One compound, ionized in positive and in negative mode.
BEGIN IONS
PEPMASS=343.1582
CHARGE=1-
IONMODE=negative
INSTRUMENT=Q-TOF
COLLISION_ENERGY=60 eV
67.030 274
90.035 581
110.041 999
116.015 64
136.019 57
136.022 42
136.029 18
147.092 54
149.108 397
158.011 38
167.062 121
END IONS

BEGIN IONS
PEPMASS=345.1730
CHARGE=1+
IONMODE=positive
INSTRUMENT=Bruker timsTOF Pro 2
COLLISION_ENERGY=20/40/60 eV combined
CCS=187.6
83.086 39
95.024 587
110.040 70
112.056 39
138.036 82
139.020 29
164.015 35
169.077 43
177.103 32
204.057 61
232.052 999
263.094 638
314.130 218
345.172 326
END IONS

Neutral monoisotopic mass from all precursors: 344.1655 from 343.1582 as [M-H]-, 344.1657 from 345.1730 as [M+H]+.
{"formula": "C18H21FN4O2", "fragments": "from the [M-H]- precursor, 167.062 C8H8FN2O-, 149.108 C9H13N2-, 110.041 C6H5FN-, 90.035 C6H4N-, 67.030 C3H3N2-", "smiles": "CNC(=O)c1cc(NC(=O)c2cnn(C3CCCCC3)c2)ccc1F"}
